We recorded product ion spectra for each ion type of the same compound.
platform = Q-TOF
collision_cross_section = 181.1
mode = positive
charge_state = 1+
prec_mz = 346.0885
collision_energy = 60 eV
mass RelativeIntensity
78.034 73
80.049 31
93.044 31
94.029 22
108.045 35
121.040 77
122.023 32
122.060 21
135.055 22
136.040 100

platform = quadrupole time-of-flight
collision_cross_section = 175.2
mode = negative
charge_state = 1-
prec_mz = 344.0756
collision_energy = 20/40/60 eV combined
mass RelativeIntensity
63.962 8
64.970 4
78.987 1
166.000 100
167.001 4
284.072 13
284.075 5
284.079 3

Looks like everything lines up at 345.0812 from 346.0885 as [M+H]+; 345.0829 from 344.0756 as [M-H]- neutral.
Question: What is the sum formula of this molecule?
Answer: C13H19N3O4S2
Question: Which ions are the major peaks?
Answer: from the [M-H]- precursor, 284.072 C11H14N3O4S-, 166.000 C4H8NO2S2-, 64.970 HO2S-, 63.962 O2S-
Question: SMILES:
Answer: COc1ncccc1C(=O)NCCS(=O)(=O)N1CCSCC1
